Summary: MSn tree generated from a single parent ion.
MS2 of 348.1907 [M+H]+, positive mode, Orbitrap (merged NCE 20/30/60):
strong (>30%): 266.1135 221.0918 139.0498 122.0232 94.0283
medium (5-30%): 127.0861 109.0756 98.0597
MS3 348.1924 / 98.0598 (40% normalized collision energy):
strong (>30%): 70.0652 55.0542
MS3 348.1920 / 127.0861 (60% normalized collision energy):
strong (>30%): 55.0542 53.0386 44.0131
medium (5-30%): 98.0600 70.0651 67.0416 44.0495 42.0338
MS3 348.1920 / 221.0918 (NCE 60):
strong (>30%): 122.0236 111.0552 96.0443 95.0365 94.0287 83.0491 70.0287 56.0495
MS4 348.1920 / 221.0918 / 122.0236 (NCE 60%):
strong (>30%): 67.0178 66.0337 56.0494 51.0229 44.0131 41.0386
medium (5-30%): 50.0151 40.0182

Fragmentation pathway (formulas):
C18H26N3O4+, minus C13H18N2O3 gives C5H8NO+
C18H26N3O4+, minus C12H15NO3 gives C6H11N2O+
C18H26N3O4+, minus C7H13NO gives C11H13N2O3+, minus C5H9NO gives C6H4NO2+
Write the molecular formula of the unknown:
C18H25N3O4
Q: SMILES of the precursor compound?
NC(=O)C1(O)CCN(C(=O)c2ccnc(OC3CCCCC3)c2)CC1
